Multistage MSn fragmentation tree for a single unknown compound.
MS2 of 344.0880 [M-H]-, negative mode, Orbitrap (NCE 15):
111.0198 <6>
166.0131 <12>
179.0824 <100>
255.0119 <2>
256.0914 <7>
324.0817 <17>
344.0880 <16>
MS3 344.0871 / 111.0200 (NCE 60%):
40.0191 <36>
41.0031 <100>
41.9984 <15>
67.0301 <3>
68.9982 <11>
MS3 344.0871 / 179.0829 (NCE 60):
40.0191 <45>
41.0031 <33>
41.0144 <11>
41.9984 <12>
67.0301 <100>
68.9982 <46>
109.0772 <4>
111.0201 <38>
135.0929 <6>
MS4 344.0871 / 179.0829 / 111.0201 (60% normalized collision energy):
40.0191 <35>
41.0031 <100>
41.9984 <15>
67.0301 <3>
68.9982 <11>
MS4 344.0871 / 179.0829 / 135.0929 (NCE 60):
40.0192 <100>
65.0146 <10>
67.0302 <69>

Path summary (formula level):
C17H15FN3O2S-, minus C13H12FNS gives C4H3N2O2-
C17H15FN3O2S-, minus C8H4FNS gives C9H11N2O2-, minus C5H8 gives C4H3N2O2-
C17H15FN3O2S-, minus C8H4FNS gives C9H11N2O2-, minus CO2 gives C8H11N2-
Question: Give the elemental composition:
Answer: C17H16FN3O2S
Question: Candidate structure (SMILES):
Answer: N#Cc1ccc(F)c(CSc2nc(O)cc(=O)n2C2CCCC2)c1
